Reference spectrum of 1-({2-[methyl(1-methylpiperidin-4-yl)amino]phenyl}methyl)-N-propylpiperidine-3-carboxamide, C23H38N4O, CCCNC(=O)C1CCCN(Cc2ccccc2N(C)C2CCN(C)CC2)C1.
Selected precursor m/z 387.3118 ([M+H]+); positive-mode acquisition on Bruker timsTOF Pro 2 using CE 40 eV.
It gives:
70.066 136
96.081 56
98.097 148
132.082 50
144.081 26
145.089 38
159.105 28
160.113 315
174.129 999
217.171 125
